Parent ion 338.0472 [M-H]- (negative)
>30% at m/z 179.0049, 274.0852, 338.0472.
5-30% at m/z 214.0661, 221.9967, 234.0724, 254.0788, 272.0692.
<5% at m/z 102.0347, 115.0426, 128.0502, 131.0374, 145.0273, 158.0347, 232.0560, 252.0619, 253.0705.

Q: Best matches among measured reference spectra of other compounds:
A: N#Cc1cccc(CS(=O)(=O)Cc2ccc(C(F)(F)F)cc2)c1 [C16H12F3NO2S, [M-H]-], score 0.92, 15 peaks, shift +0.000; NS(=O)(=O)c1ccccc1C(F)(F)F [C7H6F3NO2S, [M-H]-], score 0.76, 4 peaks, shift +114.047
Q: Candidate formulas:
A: C16H12F3NO2S (+1.2 ppm), C10H14F5NO4S (-5.6 ppm), C22H10FNS (+7.9 ppm), C7H16Cl2FN5O5 (+9.5 ppm); 105 CHNOPSFCl formulas within 10 ppm
Q: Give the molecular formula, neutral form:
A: C16H12F3NO2S
Q: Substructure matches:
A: sulfone; nitrile; benzene ring; trifluoromethyl
Q: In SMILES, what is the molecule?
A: c1ccc(CS(=O)(=O)Cc2cccc(C#N)c2)cc1C(F)(F)F
Q: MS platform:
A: Bruker timsTOF Pro 2
Q: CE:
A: 20/40/60 eV combined
Q: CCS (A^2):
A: 168.7
